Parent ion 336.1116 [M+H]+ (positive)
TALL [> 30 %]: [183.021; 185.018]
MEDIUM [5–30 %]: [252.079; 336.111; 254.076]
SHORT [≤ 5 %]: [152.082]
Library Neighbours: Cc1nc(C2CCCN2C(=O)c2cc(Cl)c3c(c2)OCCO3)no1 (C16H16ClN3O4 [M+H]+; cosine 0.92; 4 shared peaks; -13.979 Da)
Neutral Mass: 335.1037
Formula: C16H18ClN3O3
Precursor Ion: C16H19ClN3O3+
Smiles: N1(Cc2cc(Cl)c3c(c2)OCCO3)CCCC1c1noc(C)n1
Instrument: Bruker timsTOF Pro 2
Collision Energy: 20 eV
Ccs: 176.6
